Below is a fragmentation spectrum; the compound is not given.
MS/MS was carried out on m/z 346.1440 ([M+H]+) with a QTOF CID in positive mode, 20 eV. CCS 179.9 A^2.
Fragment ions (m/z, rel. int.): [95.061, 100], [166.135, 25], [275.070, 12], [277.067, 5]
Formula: C17H20ClN5O
Groups: tertiary amine, benzene ring, pyrazole, aryl chloride
Smiles: CCCN(Cc1nnc(-c2ccccc2Cl)o1)Cc1ccnn1C
